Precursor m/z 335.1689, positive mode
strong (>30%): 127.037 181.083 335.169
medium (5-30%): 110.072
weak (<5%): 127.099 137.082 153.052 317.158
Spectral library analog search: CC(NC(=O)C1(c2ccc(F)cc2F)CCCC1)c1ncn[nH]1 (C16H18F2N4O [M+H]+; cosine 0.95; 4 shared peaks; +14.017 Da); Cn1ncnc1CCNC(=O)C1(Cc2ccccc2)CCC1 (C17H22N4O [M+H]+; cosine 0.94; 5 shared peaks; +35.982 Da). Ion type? [M+H]+. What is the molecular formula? C17H20F2N4O. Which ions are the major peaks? 317.158 C17H19F2N4+; 181.083 C11H11F2+; 127.099 C5H11N4+; 127.037 C7H5F2+. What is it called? 1-(3,5-difluorophenyl)-N-[(5-ethyl-1H-1,2,4-triazol-3-yl)methyl]cyclopentane-1-carboxamide. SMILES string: CCc1nc(CNC(=O)C2(c3cc(F)cc(F)c3)CCCC2)n[nH]1. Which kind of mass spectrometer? Bruker timsTOF Pro 2. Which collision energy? 20/40/60 eV combined. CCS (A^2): 180.8.
